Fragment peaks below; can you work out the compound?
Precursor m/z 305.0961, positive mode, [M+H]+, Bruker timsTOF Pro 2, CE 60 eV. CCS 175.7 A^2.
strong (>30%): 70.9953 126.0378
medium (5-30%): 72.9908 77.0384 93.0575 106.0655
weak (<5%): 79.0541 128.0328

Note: [M+H]+ assumed; M = 305.0961 - 1.0073 = 304.0888 Da.
Mass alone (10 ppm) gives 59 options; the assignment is C15H16N2O3S, error +2.2 ppm, RDBE 9.
Fragment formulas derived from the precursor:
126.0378 C6H8NS+, loss of C9H9NO3
106.0655 C7H8N+, loss of C8H9NO3S
93.0575 C6H7N+, loss of C9H10NO3S
79.0541 C6H7+, loss of C9H10N2O3S
77.0384 C6H5+, loss of C9H12N2O3S; phenyl
Final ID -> CCc1nc(CC(=O)Nc2ccc(C)c(C(=O)O)c2)cs1 | C15H16N2O3S
